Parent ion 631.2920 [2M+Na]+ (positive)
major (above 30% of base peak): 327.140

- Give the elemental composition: C13H19F3N4O
- Assign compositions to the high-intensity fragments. 327.140 C13H19F3N4NaO+
- Rings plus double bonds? 5
- Which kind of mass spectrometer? Bruker timsTOF Pro 2
- CE: 20 eV
- Collision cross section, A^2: 239.2
